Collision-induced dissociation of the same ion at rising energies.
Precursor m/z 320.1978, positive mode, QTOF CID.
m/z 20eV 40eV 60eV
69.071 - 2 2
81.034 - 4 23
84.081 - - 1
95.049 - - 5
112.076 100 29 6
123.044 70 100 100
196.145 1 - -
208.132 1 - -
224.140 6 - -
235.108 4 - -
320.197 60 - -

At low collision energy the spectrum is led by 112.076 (C6H10NO+); at high energy, 123.044 (C7H7O2+) takes over.
ADDUCT: [M+H]+
FRAGMENTS: 123.044 C7H7O2+, 112.076 C6H10NO+, 81.034 C5H5O+
FORMULA: C17H25N3O3
SMILES: Cc1cc(C(=O)N2CCN(C(=O)N3CCCCC3)CC2)c(C)o1
